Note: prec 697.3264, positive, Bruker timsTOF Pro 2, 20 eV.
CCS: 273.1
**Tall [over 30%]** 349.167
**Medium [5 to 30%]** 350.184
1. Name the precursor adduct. [2M+H]+
2. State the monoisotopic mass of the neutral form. 348.1586
3. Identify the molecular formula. C20H20N4O2
